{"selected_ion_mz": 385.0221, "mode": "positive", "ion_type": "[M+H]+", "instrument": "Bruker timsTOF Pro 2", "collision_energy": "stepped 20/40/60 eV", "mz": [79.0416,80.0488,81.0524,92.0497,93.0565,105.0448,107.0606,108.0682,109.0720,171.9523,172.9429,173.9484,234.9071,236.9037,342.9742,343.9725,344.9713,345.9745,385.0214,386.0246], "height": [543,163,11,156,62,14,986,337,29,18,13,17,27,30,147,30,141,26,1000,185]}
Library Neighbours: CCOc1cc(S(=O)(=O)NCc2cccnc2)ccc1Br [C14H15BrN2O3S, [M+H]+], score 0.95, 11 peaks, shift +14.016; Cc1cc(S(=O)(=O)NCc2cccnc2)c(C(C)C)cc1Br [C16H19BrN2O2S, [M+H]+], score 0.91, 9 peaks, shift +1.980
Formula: C15H17BrN2O3S
Smiles: CCCOc1cc(S(=O)(=O)NCc2cccnc2)ccc1Br
